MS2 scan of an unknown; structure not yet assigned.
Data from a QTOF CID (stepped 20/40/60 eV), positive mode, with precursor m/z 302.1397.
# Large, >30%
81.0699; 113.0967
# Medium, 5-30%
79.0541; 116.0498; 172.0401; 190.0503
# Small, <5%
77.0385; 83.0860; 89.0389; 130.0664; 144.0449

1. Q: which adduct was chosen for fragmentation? [M+H]+
2. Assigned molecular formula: C17H19NO4
3. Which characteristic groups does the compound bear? ester; methoxy; benzene ring
4. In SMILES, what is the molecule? c1ccccc1-c1nc(C(=O)OC2CCCCC2OC)co1
